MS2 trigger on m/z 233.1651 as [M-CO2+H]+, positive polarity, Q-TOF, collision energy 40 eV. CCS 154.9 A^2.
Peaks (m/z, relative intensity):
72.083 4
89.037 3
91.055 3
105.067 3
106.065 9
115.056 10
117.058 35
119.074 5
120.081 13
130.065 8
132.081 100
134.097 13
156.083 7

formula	C15H20N2O3
smiles	CCC(C(=O)O)N1CCc2c(cccc2NC(C)=O)C1
